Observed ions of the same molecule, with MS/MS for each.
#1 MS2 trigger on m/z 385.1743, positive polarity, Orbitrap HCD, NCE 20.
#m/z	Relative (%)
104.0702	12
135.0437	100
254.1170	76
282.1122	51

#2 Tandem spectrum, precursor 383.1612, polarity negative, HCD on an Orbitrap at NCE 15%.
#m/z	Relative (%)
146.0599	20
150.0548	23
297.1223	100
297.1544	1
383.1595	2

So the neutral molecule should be 384.1670 from 385.1743 as [M+H]+; 384.1685 from 383.1612 as [M-H]-.
Molecular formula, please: C21H24N2O5
Resolved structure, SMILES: COC(=O)CCNC(=O)C(Cc1ccccc1)NC(=O)c1ccc(OC)cc1
